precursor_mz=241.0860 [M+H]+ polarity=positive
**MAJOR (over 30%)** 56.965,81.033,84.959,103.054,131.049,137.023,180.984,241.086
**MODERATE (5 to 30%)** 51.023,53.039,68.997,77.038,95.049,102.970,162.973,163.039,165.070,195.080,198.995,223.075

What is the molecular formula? C15H12O3. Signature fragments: 77.038 = phenyl. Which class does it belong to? Flavonoids. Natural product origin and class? Shikimates and Phenylpropanoids; Flavonoids. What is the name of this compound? 7-hydroxyflavanone. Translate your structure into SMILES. O=C1CC(c2ccccc2)Oc2cc(O)ccc21. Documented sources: Virola surinamensis, Zuccagnia punctata, among others. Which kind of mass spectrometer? Orbitrap ID-X, MSn scans merged into one pseudo-MS2. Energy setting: NCE 20/30/40/60 merged.
